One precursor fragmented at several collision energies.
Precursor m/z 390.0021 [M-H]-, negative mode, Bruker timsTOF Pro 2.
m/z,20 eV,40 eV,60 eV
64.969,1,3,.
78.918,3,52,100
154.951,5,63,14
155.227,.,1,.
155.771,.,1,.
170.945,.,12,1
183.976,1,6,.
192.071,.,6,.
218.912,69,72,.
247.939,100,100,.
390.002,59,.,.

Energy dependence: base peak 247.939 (C7H7BrNO2S-) at low CE -> 78.918 (Br-) at high CE.
{"fragments": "247.939 C7H7BrNO2S-, 218.912 C6H4BrO2S-, 170.945 C6H4BrO-, 154.951 C6H4Br-, 78.918 Br-", "formula": "C14H18BrNO5S", "smiles": "CN(CC1CCCOC1)S(=O)(=O)c1ccc(C(=O)O)cc1Br", "name": "3-bromo-4-{methyl[(oxan-3-yl)methyl]sulfamoyl}benzoic acid"}
